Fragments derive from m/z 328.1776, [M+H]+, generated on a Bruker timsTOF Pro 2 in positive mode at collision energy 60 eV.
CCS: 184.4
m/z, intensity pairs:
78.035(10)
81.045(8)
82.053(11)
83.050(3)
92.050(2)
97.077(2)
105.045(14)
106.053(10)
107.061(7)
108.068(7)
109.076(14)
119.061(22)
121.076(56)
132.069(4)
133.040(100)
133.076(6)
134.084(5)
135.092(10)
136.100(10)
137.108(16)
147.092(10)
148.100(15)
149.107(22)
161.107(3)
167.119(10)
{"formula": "C17H21N5O2", "smiles": "CCn1ccnc1C1OCCC1CNC(=O)c1cc(C#N)[nH]c1C"}
